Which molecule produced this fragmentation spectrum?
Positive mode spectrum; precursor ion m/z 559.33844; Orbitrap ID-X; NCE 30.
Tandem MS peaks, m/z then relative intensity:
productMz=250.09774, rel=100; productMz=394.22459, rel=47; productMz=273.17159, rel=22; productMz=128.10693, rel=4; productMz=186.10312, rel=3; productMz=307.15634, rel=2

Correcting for [M+H]+, the parent compound comes out at 559.33844 - 1.0073 = 558.3312 Da.
Searched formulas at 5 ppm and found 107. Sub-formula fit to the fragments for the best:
C27H43ClN10O +0.3 ppm, 100%
C32H50N2O2S2 -0.4 ppm, 100%
C26H43N10O2P +0.6 ppm, 100%
C31H46N2O7 +1.2 ppm, 100%
C32H42N6O3 -1.2 ppm, 100%
Both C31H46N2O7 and C32H42N6O3 rationalize the MS/MS pattern to the same extent, and the correct formula is C32H42N6O3 (-1.2 ppm, RDBE 15).
Main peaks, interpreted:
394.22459 C22H28N5O2+, loss of C10H15NO
273.17159 C15H21N4O+, loss of C17H22N2O2
250.09774 C15H12N3O+, loss of C17H31N3O2
128.10693 C7H14NO+, loss of C25H29N5O2
Pieces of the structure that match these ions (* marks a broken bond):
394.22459 *Cc1ccc2nc(NCCCN3CCOCC3)n(Cc3nc(C)ccc3O)c2c1
250.09774 *Cc1ccc2nc(*)n(Cc3nc(C)ccc3O)c2c1
128.10693 *CCCN1CCOCC1
The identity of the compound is Cc1ccc(CCCO)c(NCc2ccc3nc(NCCCN4CCOCC4)n(Cc4nc(C)ccc4O)c3c2)c1, formula C32H42N6O3.
